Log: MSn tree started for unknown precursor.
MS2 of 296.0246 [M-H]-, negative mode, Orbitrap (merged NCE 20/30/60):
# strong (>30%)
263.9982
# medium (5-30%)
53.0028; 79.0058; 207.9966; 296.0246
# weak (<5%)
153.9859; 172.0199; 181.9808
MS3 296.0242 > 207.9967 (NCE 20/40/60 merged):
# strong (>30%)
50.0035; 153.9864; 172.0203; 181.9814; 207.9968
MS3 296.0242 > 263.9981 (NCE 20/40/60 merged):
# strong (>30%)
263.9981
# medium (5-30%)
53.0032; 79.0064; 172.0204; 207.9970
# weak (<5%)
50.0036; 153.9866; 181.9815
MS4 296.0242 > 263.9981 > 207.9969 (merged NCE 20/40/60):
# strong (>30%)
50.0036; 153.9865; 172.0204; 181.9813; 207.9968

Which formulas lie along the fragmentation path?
C12H8ClFN3O3- -(CH4O)-> C11H4ClFN3O2- -(CN2O)-> C10H4ClFNO-
Formula: C12H9ClFN3O3
Smiles: COC(=O)c1[nH]ncc1NC(=O)c1ccc(F)c(Cl)c1
Name: methyl 4-(3-chloro-4-fluorobenzamido)-1H-pyrazole-3-carboxylate
